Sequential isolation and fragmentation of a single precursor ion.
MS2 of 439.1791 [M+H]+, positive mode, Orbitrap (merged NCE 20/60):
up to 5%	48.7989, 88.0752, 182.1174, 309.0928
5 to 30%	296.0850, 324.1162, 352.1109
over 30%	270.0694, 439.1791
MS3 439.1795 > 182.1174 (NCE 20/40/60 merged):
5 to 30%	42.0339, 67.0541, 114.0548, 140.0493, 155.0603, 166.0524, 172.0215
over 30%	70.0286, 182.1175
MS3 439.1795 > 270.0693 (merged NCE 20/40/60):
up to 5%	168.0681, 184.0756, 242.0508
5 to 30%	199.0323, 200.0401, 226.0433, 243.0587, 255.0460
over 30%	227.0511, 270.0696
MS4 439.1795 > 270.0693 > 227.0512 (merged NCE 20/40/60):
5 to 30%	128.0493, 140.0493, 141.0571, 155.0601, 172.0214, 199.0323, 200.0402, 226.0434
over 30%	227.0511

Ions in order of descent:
C23H27N4O3S+ -(C13H11N3OS)-> C10H16NO2+
C23H27N4O3S+ -(C9H15NO2)-> C14H12N3OS+ -(C2H3O)-> C12H9N3S+
1. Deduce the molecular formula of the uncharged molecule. C23H26N4O3S
2. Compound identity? 4-{1-[5-(4-METHOXYPHENYL)-[1,3]THIAZOLO[5,4-B]PYRIDIN-2-YL]PIPERIDINE-4-CARBONYL}MORPHOLINE
3. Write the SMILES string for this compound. COc1ccc(-c2ccc3nc(N4CCC(C(=O)N5CCOCC5)CC4)sc3n2)cc1
